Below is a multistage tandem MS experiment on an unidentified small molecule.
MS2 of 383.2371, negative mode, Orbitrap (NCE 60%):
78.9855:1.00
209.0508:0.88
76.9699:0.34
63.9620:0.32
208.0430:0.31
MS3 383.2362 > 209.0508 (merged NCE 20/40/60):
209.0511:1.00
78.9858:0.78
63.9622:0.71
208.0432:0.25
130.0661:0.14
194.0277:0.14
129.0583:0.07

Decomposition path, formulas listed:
C20H35N2O3S- -(C10H24NO)-> C10H11NO2S-
adduct: [M-H]-
formula: C20H36N2O3S
smiles: CCCCCCCN(CC)CCCC(O)c1ccc(NS(C)(=O)=O)cc1
name: Ibutilide
